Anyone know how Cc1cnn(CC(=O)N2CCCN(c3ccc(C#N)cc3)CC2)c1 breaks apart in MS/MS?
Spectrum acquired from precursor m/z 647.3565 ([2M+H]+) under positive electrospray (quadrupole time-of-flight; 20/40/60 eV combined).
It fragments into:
95.0620 = 10%
123.0582 = 7%
242.1251 = 4%
324.1834 = 100%
